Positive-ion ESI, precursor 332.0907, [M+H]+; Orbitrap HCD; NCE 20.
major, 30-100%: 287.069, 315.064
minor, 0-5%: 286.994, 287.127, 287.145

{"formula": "C15H14ClN5O2", "precursor_ion": "C15H15ClN5O2+", "smiles": "Cc1nn(CC(N)=O)c(=O)c2nn(-c3ccccc3Cl)c(C)c12"}
